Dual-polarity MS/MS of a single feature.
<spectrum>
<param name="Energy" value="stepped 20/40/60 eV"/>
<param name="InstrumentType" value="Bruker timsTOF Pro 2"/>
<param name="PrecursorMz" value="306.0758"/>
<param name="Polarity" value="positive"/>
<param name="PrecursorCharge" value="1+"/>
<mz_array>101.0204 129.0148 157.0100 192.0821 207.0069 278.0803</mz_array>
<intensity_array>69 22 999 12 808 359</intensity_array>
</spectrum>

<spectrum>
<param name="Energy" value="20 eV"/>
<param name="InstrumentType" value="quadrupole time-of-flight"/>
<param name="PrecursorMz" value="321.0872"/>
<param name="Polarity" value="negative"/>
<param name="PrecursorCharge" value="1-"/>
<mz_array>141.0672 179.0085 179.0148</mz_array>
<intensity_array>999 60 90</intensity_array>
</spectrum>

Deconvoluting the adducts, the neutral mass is 322.0951 from 306.0758 as [M+H-NH3]+; 322.0945 from 321.0872 as [M-H]-.
{"formula": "C13H14F4N2O3", "fragments": "from the [M-H]- precursor, 141.0672 C6H9N2O2-", "smiles": "C(N)(=O)C(NC(=O)c1c(F)cc(OC(F)F)cc1F)C(C)C"}
